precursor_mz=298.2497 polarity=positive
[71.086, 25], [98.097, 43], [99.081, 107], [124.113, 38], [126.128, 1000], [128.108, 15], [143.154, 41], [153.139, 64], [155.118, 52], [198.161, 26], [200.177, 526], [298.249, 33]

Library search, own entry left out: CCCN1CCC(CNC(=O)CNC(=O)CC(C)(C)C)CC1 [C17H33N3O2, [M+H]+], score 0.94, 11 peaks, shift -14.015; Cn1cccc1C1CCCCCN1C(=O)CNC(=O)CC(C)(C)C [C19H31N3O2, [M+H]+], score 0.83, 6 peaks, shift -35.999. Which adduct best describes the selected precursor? [M+H]+. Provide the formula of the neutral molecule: C16H31N3O2. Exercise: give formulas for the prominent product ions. 200.177 C10H22N3O+; 155.118 C8H15N2O+; 153.139 C9H17N2+; 126.128 C8H16N+; 99.081 C6H11O+. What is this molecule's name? N-({[(1-ethylpiperidin-4-yl)methyl]carbamoyl}methyl)-3,3-dimethylbutanamide. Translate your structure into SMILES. C1CN(CC)CCC1CNC(=O)CNC(=O)CC(C)(C)C. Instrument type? Bruker timsTOF Pro 2. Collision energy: 40 eV. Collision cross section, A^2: 169.6.
